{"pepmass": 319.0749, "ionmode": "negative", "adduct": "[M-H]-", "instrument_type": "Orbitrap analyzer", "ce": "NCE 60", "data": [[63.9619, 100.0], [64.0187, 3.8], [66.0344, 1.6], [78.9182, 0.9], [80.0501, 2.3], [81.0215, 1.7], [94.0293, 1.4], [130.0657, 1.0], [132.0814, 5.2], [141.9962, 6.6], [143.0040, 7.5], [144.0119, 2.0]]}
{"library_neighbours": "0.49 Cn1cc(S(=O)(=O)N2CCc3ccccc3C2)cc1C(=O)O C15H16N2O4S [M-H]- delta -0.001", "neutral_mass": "320.0831", "candidate_formulas": "C15H16N2O4S (-2.8 ppm), C7H18ClFN6O3S (-3.7 ppm), C9H21ClN2O6S (+4.0 ppm), C12H18Cl2N4O2 (+4.7 ppm); 39 CHNOPSFCl formulas within 5 ppm", "formula": "C15H16N2O4S", "groups": "carboxylic acid, aniline nitrogen, sulfonamide, benzene ring", "smiles": "Cn1cc(S(=O)(=O)N2CCCc3ccccc32)cc1C(=O)O", "name": "1-methyl-4-(1,2,3,4-tetrahydroquinoline-1-sulfonyl)-1H-pyrrole-2-carboxylic acid"}
